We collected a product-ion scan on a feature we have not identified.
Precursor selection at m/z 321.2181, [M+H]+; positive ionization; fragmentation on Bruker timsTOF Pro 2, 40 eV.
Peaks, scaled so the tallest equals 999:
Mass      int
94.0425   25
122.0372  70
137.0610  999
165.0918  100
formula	C18H28N2O3
smiles	CCOc1ccc(CNCC2CN(C3CC3)CCO2)cc1OC
